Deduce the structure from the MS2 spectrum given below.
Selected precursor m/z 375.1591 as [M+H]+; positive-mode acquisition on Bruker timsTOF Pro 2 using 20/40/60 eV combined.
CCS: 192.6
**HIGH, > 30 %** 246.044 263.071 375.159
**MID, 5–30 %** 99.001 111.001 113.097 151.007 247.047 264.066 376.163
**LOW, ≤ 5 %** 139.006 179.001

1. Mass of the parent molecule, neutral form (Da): 374.1510
2. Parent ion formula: C19H24ClN4O2+
3. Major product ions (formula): 263.071 C12H12ClN4O+; 246.044 C12H9ClN3O+; 111.001 C6H4Cl+
4. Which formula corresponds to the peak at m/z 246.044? C12H9ClN3O+
5. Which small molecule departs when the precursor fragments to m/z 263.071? C7H12O
6. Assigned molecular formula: C19H23ClN4O2
7. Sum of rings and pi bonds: 10
8. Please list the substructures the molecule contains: amide, benzene ring, aryl chloride
9. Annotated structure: CCCC1(NC(=O)c2nc(C3CC3)n(-c3ccccc3Cl)n2)CCOC1
